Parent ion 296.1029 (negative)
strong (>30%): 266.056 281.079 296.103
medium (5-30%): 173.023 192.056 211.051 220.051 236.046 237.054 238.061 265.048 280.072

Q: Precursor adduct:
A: [M-H]-
Q: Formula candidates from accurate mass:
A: C11H15F4N3O2 (+0.5 ppm), C9H12FN9O2 (+1.3 ppm), C16H15N3O3 (-3.9 ppm), C14H14F3N3O (+4.3 ppm); 17 CHNOPSFCl formulas within 5 ppm
Q: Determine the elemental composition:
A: C16H15N3O3
Q: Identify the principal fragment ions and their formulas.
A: 281.079 C15H11N3O3-, 266.056 C14H8N3O3-, 265.048 C14H7N3O3-
Q: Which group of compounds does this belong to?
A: Diazanaphthalenes / Benzodiazines
Q: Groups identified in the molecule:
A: phenol; methoxy; aniline nitrogen; benzene ring; pyrimidine
Q: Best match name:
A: JANEX-1
Q: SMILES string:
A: COc1cc2ncnc(Nc3ccc(O)cc3)c2cc1OC
Q: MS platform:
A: Orbitrap ID-X, MSn scans merged into one pseudo-MS2
Q: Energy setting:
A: merged NCE 20/30/40/60
